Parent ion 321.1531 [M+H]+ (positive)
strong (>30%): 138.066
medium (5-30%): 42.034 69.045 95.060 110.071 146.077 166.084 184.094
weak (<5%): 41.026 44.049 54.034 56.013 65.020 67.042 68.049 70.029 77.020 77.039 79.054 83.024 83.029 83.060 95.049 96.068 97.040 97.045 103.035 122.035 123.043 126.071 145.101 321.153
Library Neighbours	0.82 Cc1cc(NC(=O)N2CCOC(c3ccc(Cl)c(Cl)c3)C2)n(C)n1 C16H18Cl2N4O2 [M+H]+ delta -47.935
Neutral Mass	320.1460
Formula	C13H19F3N4O2
Fragments	184.094 C7H13F3NO+, 138.066 C6H8N3O+, 69.045 C3H5N2+
Smiles	Cc1cc(NC(=O)N2CCCC(O)(C(F)(F)F)CC2)n(C)n1
Instrument	Orbitrap ID-X, MSn scans merged into one pseudo-MS2
Collision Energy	stepped or merged NCE 20/30/40/60
